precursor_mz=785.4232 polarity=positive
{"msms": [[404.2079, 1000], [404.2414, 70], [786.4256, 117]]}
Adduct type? [2M+Na]+. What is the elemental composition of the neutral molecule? C21H27N5O2. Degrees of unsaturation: 11. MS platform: Bruker timsTOF Pro 2. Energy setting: 20 eV.
